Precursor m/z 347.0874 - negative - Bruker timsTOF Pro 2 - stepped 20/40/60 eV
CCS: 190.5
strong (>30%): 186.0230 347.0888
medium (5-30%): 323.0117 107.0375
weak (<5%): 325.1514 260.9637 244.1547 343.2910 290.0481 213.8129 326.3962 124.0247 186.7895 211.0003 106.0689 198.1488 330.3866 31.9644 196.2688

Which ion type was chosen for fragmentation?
[M-H]-
Provide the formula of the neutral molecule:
C17H17FN2O3S
What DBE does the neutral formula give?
10
Any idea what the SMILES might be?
COc1ccccc1S(=O)(=O)NCCc1c[nH]c2ccc(F)cc12
Compound:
N-[2-(5-fluoro-1H-indol-3-yl)ethyl]-2-methoxybenzene-1-sulfonamide
